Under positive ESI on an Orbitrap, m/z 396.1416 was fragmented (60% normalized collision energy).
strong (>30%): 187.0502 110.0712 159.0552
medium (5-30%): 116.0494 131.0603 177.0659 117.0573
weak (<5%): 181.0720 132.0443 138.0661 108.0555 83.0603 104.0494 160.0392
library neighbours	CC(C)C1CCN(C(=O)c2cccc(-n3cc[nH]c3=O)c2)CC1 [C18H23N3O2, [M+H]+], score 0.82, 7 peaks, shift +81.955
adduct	[M+H]+
candidate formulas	C26H21NOS (-0.2 ppm), C18H17N7O4 (+0.3 ppm), C11H22F4N5O4P (-0.6 ppm), C12H27FNO10P (-3.4 ppm); 66 CHNOPSFCl formulas within 5 ppm
formula	C18H17N7O4
precursor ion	C18H18N7O4+
groups	amide; imide; urea; benzene ring; imidazole
smiles	Cn1ccnc1C1(CNC(=O)c2ccc(-n3cc[nH]c3=O)cc2)NC(=O)NC1=O
